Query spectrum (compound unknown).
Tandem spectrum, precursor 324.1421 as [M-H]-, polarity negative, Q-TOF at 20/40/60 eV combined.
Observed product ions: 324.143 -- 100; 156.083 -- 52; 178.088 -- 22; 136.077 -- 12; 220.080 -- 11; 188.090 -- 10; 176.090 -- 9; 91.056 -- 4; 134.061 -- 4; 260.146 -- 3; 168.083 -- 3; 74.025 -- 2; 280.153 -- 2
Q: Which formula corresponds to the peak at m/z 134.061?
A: C8H8NO-
Q: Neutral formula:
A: C17H21F2NO3
Q: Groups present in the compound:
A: carboxylic acid, amide, benzene ring
Q: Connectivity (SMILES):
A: C1(F)(F)CCC(C(=O)N(CCc2ccccc2)CC(=O)O)CC1
